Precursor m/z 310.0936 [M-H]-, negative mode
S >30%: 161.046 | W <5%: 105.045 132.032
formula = C15H13N5O3
precursor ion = C15H12N5O3-
rdbe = 12
groups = methoxy, urea, benzene ring
smiles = COc1ccc(NC(=O)Nc2ccc3[nH]nnc(=O)c3c2)cc1
instrument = Orbitrap ID-X
collision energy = 20% (normalized)
